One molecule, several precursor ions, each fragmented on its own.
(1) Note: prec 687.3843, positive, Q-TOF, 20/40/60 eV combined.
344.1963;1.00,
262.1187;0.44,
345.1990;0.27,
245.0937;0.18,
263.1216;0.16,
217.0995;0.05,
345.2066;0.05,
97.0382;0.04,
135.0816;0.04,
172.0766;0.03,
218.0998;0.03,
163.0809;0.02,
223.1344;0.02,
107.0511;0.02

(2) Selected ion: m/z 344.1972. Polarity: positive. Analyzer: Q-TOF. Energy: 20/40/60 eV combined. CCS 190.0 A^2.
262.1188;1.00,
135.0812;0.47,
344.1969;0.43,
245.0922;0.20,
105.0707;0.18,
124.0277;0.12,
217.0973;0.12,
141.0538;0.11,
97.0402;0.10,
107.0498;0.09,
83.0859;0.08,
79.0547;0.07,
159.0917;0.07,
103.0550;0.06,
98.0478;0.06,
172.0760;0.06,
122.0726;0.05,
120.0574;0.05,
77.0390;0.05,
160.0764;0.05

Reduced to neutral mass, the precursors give 343.1885 from 687.3843 as [2M+H]+; 343.1899 from 344.1972 as [M+H]+.
- Provide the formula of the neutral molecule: C19H25N3O3
- Assigned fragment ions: from the [2M+H]+ precursor, 344.1963 C19H26N3O3+; 262.1187 C13H16N3O3+; 245.0937 C13H13N2O3+; 135.0816 C9H11O+; 97.0382 C4H5N2O+
- Top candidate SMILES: CCc1ccccc1OCc1nc(CC(=O)NC2CCCCC2)no1
